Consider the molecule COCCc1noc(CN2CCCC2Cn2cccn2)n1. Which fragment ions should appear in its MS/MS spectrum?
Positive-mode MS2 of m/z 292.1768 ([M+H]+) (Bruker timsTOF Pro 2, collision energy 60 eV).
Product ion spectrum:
68.0493[3]
69.0700[5]
77.0387[3]
79.0543[3]
80.0494[4]
81.0571[7]
84.0808[3]
94.0652[6]
96.0808[100]
CCS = 162.6
